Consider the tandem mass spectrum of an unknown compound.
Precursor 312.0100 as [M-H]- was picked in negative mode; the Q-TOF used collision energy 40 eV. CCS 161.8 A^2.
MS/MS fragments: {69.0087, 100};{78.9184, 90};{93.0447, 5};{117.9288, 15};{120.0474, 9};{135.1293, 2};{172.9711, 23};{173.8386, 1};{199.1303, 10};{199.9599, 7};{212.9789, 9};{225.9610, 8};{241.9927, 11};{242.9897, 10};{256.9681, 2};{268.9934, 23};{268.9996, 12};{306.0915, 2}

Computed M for [M-H]-: 312.0100 + 1.0073 = 313.0173
Elemental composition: C10H12BrN5O2, -0.5 ppm, RDBE 7.
Working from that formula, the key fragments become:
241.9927 C8H9BrN3O-, loss of C2H2N2O
225.9610 C7H5BrN3O-, loss of C3H6N2O
172.9711 C5H6BrN2-, loss of C5H5N3O2
93.0447 C5H5N2-, loss of C5H6BrN3O2
78.9184 Br-, loss of C10H11N5O2; bromide
69.0087 C2HN2O-, loss of C8H10BrN3O
Q: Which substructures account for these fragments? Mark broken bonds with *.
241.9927 *CN(C)C(=O)c1[nH]nc(CC)c1Br
172.9711 *c1[nH]nc(CC)c1Br
93.0447 *c1[nH]nc(CC)c1*
69.0087 *c1ncon1
The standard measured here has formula C10H12BrN5O2 and structure CCc1n[nH]c(C(=O)N(C)Cc2ncon2)c1Br.
